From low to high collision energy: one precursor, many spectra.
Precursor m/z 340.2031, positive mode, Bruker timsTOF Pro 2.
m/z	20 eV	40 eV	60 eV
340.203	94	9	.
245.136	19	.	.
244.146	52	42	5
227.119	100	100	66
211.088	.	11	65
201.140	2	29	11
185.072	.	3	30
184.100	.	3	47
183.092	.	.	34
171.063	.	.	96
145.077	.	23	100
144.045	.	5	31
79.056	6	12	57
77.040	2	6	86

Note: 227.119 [C14H15N2O+] is the top peak at low CE, replaced by 145.077 [C9H9N2+] once the energy is high.
{"adduct": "[M+H]+", "fragments": "244.146 C14H18N3O+; 227.119 C14H15N2O+; 211.088 C13H11N2O+; 201.140 C13H17N2+; 185.072 C11H9N2O+; 184.100 C12H12N2+; 183.092 C12H11N2+; 145.077 C9H9N2+", "formula": "C20H25N3O2", "name": "3-tert-butyl-N-[(1S,4R)-4-(hydroxymethyl)cyclopent-2-en-1-yl]-1-phenyl-1H-pyrazole-4-carboxamide", "smiles": "CC(C)(C)c1nn(-c2ccccc2)cc1C(=O)NC1C=CC(CO)C1"}
